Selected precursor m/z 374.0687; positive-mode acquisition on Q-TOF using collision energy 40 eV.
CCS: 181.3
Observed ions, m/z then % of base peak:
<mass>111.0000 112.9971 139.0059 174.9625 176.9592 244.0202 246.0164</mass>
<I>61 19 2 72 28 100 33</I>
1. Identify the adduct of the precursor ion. [M+NH4]+
2. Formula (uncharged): C13H13ClN4O4S
3. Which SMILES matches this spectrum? NC(=O)c1noc(C2CCCN2S(=O)(=O)c2cccc(Cl)c2)n1
